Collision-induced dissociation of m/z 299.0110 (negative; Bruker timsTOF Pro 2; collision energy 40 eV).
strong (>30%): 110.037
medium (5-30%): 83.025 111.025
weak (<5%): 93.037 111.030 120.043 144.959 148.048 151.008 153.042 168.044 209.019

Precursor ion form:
[M-H]-
Neutral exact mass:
300.0181
Give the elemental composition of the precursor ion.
C11H9Cl2N4O2-
Exercise: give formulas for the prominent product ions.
110.037 C4H4N3O-, 83.025 C3H3N2O-
Looking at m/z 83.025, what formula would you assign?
C3H3N2O-
Anyone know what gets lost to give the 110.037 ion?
C7H5Cl2NO
Neutral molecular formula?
C11H10Cl2N4O2
Degrees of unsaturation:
8
Moieties:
amide, aniline nitrogen, benzene ring, aryl chloride
Canonical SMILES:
Nc1nnc(CCNC(=O)c2cc(Cl)ccc2Cl)o1
What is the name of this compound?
N-[2-(5-amino-1,3,4-oxadiazol-2-yl)ethyl]-2,5-dichlorobenzamide
